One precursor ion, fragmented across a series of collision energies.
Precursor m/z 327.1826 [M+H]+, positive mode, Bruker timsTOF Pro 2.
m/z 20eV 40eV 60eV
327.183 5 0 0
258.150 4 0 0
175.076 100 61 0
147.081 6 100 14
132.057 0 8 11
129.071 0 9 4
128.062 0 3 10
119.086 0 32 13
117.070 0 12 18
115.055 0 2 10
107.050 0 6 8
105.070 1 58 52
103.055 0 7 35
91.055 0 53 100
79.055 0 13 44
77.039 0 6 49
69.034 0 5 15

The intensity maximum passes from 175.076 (C11H11O2+) at low energy to 91.055 (C7H7+) at high energy.
Molecular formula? C18H22N4O2
Which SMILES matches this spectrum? O=C(c1cc(C2CC2)oc1C1CC1)N1CCCC(n2cncn2)C1
